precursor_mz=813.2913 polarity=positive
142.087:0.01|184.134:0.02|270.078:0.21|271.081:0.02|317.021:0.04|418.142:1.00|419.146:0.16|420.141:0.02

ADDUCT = [2M+Na]+
FORMULA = C18H25N3O5S
SMILES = o1nc(-c2cccc(OC)c2)nc1CS(=O)(=O)CC(=O)N(C(C)C)C(C)C
INSTRUMENT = Bruker timsTOF Pro 2
COLLISION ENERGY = 60 eV
CCS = 263.2
